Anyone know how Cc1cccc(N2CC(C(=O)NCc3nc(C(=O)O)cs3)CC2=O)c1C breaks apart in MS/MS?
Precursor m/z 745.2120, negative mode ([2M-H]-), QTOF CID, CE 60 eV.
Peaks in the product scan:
mass	norm. int.	annotation
113.0181	100	C4H5N2S-
195.0209	3
287.0858	17
328.1126	43	C17H18N3O2S-
CCS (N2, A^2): 266.6
